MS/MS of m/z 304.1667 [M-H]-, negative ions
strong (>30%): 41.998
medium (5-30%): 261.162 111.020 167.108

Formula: C16H23N3O3. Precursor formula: C16H22N3O3-. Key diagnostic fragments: 41.998 = cyanate. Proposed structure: O=C(NCCn1ccc(=O)[nH]c1=O)C1CC1C1CCCCC1. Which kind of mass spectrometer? Orbitrap ID-X. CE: NCE 30%.
